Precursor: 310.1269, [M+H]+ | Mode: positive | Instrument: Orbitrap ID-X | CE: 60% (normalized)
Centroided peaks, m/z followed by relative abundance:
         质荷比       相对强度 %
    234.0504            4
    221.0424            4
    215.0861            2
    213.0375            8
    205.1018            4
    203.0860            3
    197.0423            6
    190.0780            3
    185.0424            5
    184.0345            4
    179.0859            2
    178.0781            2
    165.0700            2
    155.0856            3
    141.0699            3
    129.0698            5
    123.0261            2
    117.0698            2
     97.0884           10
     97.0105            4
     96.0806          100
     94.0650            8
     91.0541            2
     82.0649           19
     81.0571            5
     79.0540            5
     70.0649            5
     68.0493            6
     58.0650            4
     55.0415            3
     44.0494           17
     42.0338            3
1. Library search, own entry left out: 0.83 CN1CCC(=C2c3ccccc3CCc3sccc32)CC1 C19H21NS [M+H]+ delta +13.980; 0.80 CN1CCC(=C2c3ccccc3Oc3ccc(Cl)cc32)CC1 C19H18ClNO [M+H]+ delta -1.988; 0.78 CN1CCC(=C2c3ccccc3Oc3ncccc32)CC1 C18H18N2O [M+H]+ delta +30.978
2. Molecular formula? C19H19NOS
3. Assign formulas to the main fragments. 96.0806 C6H10N+; 82.0649 C5H8N+; 44.0494 C2H6N+
4. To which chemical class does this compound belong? Cycloheptathiophenes
5. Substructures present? ketone; tertiary amine; benzene ring; thiophene
6. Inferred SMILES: CN1CCC(=C2c3ccccc3CC(=O)c3sccc32)CC1
7. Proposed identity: ketotifen
